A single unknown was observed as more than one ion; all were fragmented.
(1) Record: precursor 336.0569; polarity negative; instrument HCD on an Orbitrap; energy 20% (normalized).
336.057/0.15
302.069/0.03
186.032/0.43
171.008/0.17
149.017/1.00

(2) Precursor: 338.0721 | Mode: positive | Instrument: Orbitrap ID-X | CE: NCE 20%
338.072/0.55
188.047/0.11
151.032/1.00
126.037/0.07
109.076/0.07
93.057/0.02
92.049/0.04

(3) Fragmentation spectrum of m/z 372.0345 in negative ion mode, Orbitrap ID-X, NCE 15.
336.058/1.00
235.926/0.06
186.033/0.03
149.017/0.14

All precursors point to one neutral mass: 337.0642 from 336.0569 as [M-H]-; 337.0648 from 338.0721 as [M+H]+; 337.0651 from 372.0345 as [M+Cl]-.
1. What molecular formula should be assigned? C15H16ClN3O2S
2. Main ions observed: from the [M+H]+ precursor, 188.047 C8H11ClNO2+; 151.032 C7H7N2S+; 109.076 C6H9N2+; 92.049 C6H6N+
3. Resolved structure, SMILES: N(Cc1cccnc1)C(=S)Nc1cc(OC)c(Cl)cc1OC
